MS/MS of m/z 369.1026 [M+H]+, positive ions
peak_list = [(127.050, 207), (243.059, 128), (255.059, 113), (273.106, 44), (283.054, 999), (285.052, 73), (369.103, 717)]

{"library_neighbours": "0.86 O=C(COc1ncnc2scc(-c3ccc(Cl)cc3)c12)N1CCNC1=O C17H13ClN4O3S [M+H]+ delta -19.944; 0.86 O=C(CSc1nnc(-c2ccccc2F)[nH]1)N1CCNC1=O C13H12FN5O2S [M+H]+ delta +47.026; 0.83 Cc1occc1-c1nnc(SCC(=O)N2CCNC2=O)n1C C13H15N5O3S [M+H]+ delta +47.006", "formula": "C18H16N4O3S", "fragments": "283.054 C15H11N2O2S+, 243.059 C13H11N2OS+, 127.050 C5H7N2O2+", "smiles": "Cc1sc2ncn(CC(=O)N3CCNC3=O)c(=O)c2c1-c1ccccc1", "instrument": "Bruker timsTOF Pro 2", "collision_energy": "20 eV", "ccs": "190.0"}
